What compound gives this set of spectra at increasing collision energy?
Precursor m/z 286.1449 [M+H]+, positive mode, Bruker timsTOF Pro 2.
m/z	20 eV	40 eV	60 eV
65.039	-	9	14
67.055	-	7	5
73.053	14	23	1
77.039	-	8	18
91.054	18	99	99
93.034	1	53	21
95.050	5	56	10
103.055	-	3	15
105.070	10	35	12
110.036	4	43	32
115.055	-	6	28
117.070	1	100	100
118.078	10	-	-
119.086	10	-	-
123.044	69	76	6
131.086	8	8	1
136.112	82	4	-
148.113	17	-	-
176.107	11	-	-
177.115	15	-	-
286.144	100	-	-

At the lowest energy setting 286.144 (C17H20NO3+) is the base peak; at the highest, 117.070 (C9H9+) is.
Formula	C17H19NO3
Smiles	O=C(COc1ccc(O)cc1)NCCCc1ccccc1
